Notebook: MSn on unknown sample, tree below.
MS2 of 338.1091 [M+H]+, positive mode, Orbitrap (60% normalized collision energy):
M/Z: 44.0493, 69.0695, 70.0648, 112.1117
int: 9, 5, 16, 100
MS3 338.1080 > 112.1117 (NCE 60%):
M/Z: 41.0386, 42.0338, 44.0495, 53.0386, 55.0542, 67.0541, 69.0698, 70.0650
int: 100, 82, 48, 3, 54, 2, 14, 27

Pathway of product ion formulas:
C16H21ClN3OS+ -(C9H7ClN2OS)-> C7H14N+
formula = C16H20ClN3OS
smiles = CC1CCN(Cc2nnc(SCc3ccc(Cl)cc3)o2)CC1
name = 4-chlorobenzyl 5-[(4-methyl-1-piperidinyl)methyl]-1,3,4-oxadiazol-2-yl sulfide
